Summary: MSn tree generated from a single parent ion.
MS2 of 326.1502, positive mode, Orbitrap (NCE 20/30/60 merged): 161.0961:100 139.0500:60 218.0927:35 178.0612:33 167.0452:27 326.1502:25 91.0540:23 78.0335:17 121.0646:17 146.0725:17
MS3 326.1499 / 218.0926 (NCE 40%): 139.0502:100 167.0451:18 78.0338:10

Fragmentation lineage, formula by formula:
C18H20N3O3+, minus C7H8O gives C11H12N3O2+
ADDUCT: [M+H]+
FORMULA: C18H19N3O3
SMILES: n1cc(C(N)=O)ccc1C(=O)N1CCC(c2ccc(OC)cc2)C1
